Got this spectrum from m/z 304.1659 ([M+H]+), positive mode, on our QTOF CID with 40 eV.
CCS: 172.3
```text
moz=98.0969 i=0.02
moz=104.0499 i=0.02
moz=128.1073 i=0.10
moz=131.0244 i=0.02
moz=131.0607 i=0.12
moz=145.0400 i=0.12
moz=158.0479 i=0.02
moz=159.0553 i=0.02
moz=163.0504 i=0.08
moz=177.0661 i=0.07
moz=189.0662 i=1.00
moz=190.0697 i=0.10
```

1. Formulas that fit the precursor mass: C16H21N3O3 (+1.1 ppm), C11H21F4N3O2 (+5.4 ppm), C16H21F4N (-7.9 ppm); 20 CHNOPSFCl formulas within 10 ppm
2. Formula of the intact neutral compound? C16H21N3O3
3. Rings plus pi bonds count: 8
4. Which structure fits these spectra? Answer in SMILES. COC(=O)c1cccn2cc(CN3CCOC(C)(C)C3)nc12
